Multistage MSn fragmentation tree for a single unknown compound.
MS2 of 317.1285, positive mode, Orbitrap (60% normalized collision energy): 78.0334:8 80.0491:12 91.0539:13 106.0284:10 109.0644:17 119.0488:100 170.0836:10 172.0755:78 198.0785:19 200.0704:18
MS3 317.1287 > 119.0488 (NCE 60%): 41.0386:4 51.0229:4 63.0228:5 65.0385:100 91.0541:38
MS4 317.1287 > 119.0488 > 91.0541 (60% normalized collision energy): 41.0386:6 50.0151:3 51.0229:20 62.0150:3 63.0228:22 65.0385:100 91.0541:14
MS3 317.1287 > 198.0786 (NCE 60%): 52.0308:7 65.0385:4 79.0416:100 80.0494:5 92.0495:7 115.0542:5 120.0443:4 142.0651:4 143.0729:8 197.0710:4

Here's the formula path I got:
C20H17N2O2+ -(C12H10N2O)-> C8H7O+ -(CO)-> C7H7+
C20H17N2O2+ -(C8H7O)-> C12H10N2O+
Ion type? [M+H]+. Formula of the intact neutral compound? C20H16N2O2. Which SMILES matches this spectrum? Cc1cccc(C(=O)Nc2ccc(C(=O)c3ccncc3)cc2)c1.
